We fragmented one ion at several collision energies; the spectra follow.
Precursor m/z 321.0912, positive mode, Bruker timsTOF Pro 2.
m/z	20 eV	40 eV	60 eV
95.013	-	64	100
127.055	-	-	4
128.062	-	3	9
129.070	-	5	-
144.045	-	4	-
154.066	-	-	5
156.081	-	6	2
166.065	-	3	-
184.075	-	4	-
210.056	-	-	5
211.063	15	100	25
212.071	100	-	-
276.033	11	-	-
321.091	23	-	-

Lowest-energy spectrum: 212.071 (C13H10NO2+) on top. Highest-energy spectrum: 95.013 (C5H3O2+) on top.
- Fragmented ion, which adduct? [M+H]+
- Note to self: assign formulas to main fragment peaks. 276.033 C13H10NO4S+; 212.071 C13H10NO2+; 211.063 C13H9NO2+; 95.013 C5H3O2+
- Assigned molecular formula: C15H16N2O4S
- Compound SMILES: c1(S(=O)(=O)NCC)ccc2c(c1)N(C(=O)c1ccco1)CC2
- So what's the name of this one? N-ethyl-1-(furan-2-carbonyl)-2,3-dihydro-1H-indole-6-sulfonamide
